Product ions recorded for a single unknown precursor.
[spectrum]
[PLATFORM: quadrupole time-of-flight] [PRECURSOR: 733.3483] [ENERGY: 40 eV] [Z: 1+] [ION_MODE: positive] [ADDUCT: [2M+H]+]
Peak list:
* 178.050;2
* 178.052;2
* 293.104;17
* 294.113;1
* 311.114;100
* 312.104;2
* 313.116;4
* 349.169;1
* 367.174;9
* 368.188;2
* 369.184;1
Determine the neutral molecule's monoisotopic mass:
366.1692
Write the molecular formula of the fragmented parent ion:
C40H45N8O6+
Q: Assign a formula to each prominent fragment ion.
311.114 C16H15N4O3+, 293.104 C16H13N4O2+
Note: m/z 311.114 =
C16H15N4O3+
Proposed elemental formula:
C20H22N4O3
DBE:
12
Structural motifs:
amide; carbamate; benzene ring; pyrazole
Tentative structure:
CC(C)(C)OC(=O)NCc1ccc(C(=O)Nc2cccc3cn[nH]c23)cc1
Annotated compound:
tert-butyl N-({4-[(1H-indazol-7-yl)carbamoyl]phenyl}methyl)carbamate
